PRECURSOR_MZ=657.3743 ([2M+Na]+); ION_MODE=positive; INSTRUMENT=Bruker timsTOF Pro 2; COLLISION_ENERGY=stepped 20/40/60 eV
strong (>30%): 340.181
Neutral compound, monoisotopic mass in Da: 317.1915. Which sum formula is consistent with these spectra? C15H25F2N3O2.
